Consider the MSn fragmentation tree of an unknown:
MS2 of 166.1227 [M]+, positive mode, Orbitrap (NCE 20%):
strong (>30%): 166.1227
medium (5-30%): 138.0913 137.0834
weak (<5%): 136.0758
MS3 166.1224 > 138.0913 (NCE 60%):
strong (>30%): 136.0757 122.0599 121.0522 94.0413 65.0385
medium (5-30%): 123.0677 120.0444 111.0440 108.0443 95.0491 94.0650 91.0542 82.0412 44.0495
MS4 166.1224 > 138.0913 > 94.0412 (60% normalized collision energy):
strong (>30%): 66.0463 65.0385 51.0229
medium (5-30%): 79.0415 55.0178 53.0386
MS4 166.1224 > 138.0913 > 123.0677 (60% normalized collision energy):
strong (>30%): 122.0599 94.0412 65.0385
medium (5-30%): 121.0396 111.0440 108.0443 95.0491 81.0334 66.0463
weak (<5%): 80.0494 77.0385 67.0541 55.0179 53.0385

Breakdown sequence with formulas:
C10H16NO+ -(C2H4)-> C8H12NO+ -(C2H6N)-> C6H6O+
C10H16NO+ -(C2H4)-> C8H12NO+ -(CH3)-> C7H9NO+
- Suggest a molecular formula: C10H16NO+
- Class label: Benzenoids > Benzene and substituted derivatives > Aniline and substituted anilines
- Title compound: edrophonium
- Candidate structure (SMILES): c1(O)cccc([N+](C)(C)CC)c1
